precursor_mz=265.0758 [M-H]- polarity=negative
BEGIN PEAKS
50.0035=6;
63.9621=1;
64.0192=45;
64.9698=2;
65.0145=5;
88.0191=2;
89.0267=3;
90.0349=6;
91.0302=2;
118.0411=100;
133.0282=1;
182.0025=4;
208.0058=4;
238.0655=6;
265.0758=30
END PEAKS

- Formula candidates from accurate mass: C6H15ClN8S (+0.7 ppm), C6H14F4N4OS (+2.4 ppm), C11H14N4O2S (-2.5 ppm), C9H8F2N8 (-3.5 ppm), C19H10N2 (-5.0 ppm); 14 CHNOPSFCl formulas within 5 ppm
- State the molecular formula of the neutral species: C11H14N4O2S
- Which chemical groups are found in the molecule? sulfonamide, pyrazole
- Compound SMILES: CCC1CC1NS(=O)(=O)c1cnn2ncccc12
- Instrument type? Orbitrap ID-X, MSn scans merged into one pseudo-MS2
- Collision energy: merged NCE 20/30/40/60
